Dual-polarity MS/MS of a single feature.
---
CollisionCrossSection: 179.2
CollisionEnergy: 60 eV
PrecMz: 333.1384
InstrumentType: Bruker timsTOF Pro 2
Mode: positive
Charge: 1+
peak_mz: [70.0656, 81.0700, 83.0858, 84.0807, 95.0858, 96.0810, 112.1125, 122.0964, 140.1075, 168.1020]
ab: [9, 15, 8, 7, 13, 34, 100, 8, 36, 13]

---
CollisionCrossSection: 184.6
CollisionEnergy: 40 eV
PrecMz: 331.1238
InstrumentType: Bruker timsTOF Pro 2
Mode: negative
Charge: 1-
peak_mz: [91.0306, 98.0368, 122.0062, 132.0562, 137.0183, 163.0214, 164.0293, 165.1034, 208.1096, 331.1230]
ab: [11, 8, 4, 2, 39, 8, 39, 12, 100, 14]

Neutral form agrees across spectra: 332.1311 from 333.1384 as [M+H]+; 332.1311 from 331.1238 as [M-H]-.
Formula	C16H20N4O2S
Fragments	from the [M+H]+ precursor, 140.1075 C8H14NO+, 112.1125 C7H14N+, 96.0810 C6H10N+, 95.0858 C7H11+, 81.0700 C6H9+
Smiles	O=C(CN1CCCCCCC1=O)Nc1nc(-c2ccc[nH]2)cs1
